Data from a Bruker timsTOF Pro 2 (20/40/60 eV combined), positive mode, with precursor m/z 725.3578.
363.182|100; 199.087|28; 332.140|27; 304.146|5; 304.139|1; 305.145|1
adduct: [2M+H]+
formula: C21H22N4O2
smiles: CCc1c(C(=O)Nc2ccc(CC(=O)NC)cc2)cnn1-c1ccccc1
